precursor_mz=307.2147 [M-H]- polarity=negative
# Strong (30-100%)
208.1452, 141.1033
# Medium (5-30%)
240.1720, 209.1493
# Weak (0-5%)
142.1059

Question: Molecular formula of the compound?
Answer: C16H28N4O2
Question: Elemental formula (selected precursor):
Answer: C16H27N4O2-
Question: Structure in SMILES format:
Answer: CC(C)CNC(=O)N1CCCC(CC(=O)NCC(C)C#N)C1
Question: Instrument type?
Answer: Bruker timsTOF Pro 2
Question: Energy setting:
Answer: stepped 20/40/60 eV
Question: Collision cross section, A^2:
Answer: 178.5
